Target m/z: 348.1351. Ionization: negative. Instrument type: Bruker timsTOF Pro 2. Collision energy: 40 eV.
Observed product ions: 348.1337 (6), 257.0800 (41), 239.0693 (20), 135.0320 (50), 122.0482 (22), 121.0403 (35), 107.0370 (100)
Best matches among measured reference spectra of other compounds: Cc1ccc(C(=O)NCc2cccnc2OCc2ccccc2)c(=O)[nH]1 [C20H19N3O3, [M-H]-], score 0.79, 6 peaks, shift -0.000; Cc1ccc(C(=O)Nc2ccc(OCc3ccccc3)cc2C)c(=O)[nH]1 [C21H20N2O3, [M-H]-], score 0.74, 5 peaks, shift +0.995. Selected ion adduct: [M-H]-. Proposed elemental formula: C20H19N3O3. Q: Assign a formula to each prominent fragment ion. 257.0800 C13H11N3O3-, 135.0320 C7H5NO2-, 122.0482 C6H6N2O-, 121.0403 C6H5N2O-, 107.0370 C6H5NO-. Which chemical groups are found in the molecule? amide; benzene ring; pyridine. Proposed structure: Cc1ccc(C(=O)NCc2ccnc(OCc3ccccc3)c2)c(=O)[nH]1.
